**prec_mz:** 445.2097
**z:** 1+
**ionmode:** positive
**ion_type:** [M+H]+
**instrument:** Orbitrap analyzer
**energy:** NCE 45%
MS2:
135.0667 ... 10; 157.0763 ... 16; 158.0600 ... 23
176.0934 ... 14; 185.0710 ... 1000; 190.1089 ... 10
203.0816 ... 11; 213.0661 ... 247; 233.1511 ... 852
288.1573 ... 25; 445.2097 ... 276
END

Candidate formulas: C23H24N8O2 (+0.5 ppm), C21H33ClN2O6 (-0.7 ppm), C23H32N4OS2 (+1.5 ppm), C20H30F6N2S (-2.2 ppm), C19H38ClO7P (-4.4 ppm); 81 CHNOPSFCl formulas within 5 ppm. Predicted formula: C23H24N8O2. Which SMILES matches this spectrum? Cc1nnc2ccc(N3CCCN(C(=O)Cn4nc(-c5ccccc5)ccc4=O)CC3)nn12.
